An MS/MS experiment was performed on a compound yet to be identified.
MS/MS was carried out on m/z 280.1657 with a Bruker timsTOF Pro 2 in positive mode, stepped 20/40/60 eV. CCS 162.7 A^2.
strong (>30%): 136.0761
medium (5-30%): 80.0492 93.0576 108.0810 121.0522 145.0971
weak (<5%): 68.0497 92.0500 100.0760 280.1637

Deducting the [M+H]+ adduct from the precursor gives 280.1657 - 1.0073 = 279.1584 Da.
11 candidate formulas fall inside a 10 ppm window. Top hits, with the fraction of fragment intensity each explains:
C14H21N3O3 +0.5 ppm, 100%
C8H22N7O2P +4.2 ppm, 37%
C12H18FN7 -8.4 ppm, 26%
C12H20F3N3O +9.2 ppm, 27%
C14H21F4N -9.3 ppm, 25%
The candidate C14H21N3O3 wins on explained fragment intensity; error +0.5 ppm, RDBE 6.
Going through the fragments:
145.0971 C6H13N2O2+, loss of C8H9NO
136.0761 C8H10NO+, loss of C6H12N2O2
121.0522 C7H7NO+, loss of C7H15N2O2
108.0810 C7H10N+, loss of C7H12N2O3
100.0760 C5H10NO+, loss of C9H12N2O2
93.0576 C6H7N+, loss of C8H15N2O3
80.0492 C5H6N+, loss of C9H16N2O3
Substructures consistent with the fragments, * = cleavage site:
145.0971 *N1CCCC(O)(C(N)=O)C1
136.0761 *C(=O)c1cc[nH]c1C(C)C
108.0810 *c1cc[nH]c1C(C)C
100.0760 *N1CCCC(*)(O)C1
Output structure C1CCC(O)(C(N)=O)CN1C(=O)c1cc[nH]c1C(C)C, formula C14H21N3O3.
